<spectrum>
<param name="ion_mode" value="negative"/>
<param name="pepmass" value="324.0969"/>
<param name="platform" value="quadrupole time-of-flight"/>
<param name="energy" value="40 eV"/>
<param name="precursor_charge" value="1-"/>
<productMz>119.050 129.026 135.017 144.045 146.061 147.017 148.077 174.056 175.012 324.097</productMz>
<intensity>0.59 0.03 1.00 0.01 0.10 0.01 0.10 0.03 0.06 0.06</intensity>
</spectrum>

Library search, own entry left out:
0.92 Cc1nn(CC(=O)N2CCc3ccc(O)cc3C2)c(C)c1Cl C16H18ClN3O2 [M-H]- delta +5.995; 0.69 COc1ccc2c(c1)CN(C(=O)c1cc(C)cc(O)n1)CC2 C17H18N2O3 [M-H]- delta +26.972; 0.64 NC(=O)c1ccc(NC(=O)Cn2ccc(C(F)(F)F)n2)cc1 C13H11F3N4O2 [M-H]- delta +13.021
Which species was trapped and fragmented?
[M-H]-
Neutral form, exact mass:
325.1038
Candidate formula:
C15H14F3N3O2
Please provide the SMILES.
O=C(Cn1ccc(C(F)(F)F)n1)N1CCc2ccc(O)cc2C1
